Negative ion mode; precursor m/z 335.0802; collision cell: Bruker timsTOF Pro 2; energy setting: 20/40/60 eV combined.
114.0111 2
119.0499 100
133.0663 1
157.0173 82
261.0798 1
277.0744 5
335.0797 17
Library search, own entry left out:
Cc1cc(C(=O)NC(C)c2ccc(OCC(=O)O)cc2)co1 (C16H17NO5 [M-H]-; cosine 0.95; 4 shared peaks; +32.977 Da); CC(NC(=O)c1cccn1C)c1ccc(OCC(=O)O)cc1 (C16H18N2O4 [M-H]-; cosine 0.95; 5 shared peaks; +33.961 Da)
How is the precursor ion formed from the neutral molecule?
[M-H]-
Formulas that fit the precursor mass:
C16H17ClN2O4 (-0.6 ppm), C11H14F2N4O6 (-2.0 ppm), C9H14ClF5N6 (-4.1 ppm), C16H17ClF4O (-8.7 ppm); 96 CHNOPSFCl formulas within 10 ppm
Which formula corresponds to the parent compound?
C16H17ClN2O4
Precursor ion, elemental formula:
C16H16ClN2O4-
Translate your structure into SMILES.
CC(NC(=O)c1cc(Cl)cn1C)c1ccc(OCC(=O)O)cc1
